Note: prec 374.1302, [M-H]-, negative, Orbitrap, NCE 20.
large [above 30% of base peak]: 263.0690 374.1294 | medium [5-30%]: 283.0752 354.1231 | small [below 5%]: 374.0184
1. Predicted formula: C22H18FN3O2
2. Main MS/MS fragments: 354.1231 C22H16N3O2-; 263.0690 C15H9N3O2-
3. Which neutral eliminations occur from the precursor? FH (hydrogen fluoride) to 354.1231
4. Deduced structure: Cc1cc(F)c(Nc2ncnc3cc(OCc4ccccc4)ccc23)cc1O
